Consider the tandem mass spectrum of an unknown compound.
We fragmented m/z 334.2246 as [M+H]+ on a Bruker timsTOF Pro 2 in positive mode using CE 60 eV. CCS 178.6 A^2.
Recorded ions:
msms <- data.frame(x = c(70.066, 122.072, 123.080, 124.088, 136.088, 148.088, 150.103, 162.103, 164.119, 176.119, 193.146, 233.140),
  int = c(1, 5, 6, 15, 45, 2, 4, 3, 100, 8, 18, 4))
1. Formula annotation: C17H27N5O2
2. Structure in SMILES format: CC(C)(C)C(=O)NCC(=O)N1CCCC(c2nnc3n2CCC3)C1
3. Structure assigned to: 2,2-dimethyl-N-[2-oxo-2-(3-{5H,6H,7H-pyrrolo[2,1-c][1,2,4]triazol-3-yl}piperidin-1-yl)ethyl]propanamide
